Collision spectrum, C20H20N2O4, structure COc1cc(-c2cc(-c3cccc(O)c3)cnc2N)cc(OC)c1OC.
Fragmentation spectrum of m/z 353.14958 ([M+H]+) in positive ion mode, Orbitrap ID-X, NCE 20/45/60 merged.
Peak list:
249.10244  0.08 | 253.09723  0.03 | 261.10258  0.03 (C17H13N2O+) | 263.11807  0.18 (C17H15N2O+) | 264.12604  0.05 (C17H16N2O+) | 291.11347  0.07 (C18H15N2O2+) | 292.12122  0.38 (C18H16N2O2+) | 294.10045  0.04 (C17H14N2O3+) | 295.10824  0.03 (C17H15N2O3+) | 307.10819  0.06 (C18H15N2O3+) | 308.11604  0.03 (C18H16N2O3+) | 309.12393  0.03 (C18H17N2O3+) | 319.10812  0.07 (C19H15N2O3+) | 323.10305  0.23 (C18H15N2O4+) | 337.11872  0.11 (C19H17N2O4+) | 353.14964  1.00 (C20H21N2O4+)
